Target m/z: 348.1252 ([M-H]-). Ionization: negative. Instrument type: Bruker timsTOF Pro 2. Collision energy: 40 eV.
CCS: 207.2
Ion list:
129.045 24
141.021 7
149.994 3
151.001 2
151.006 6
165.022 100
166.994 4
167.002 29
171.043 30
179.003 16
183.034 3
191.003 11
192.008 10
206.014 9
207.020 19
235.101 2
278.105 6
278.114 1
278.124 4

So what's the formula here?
C16H20ClN5O2
Detected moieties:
amide, benzene ring, aryl chloride
What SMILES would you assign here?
c1(NC(=O)c2cn(CCC(C)C)nn2)cc(Cl)ccc1NC(C)=O
